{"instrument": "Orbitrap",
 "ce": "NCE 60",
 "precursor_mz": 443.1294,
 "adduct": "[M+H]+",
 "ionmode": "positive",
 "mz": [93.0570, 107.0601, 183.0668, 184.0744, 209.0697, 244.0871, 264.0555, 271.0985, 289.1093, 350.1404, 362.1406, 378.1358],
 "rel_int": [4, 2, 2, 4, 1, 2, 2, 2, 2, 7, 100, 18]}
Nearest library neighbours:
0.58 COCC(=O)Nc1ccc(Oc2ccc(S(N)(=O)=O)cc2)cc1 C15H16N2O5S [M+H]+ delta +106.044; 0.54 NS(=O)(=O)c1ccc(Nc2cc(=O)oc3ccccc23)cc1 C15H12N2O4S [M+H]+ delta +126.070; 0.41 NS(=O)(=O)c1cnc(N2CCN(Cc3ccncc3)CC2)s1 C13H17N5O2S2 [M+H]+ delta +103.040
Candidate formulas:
C21H27ClO6S (+1.0 ppm), C21H25Cl2FN2O3 (-1.1 ppm), C23H18N6O2S (+2.1 ppm), C11H28ClN4O10P (-2.3 ppm); 147 CHNOPSFCl formulas within 5 ppm
What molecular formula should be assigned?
C23H18N6O2S
Main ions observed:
362.1406 C23H16N5+, 93.0570 C6H7N+
Which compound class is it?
Organoheterocyclic compounds > Diazines > Pyrimidines and pyrimidine derivatives
Groups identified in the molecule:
aniline nitrogen, sulfonamide, benzene ring, imidazole, pyrimidine
Compound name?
CDK2 inhibitor 73
Enter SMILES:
NS(=O)(=O)c1ccc(Nc2nc(-c3cccc(-c4ccccc4)c3)c3[nH]cnc3n2)cc1
